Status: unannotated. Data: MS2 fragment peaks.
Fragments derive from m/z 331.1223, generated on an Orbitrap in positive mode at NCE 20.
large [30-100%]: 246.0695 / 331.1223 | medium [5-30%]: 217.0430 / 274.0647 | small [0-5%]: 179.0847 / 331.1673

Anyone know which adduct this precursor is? [M+H]+. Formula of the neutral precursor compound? C16H18N4O2S. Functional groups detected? amide, thioether, benzene ring, imidazole. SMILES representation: C=CCNC(=O)CNC(=O)c1cccc(-n2ccnc2SC)c1. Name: 2-({3-[2-(methylsulfanyl)-1H-imidazol-1-yl]phenyl}formamido)-N-(prop-2-en-1-yl)acetamide.
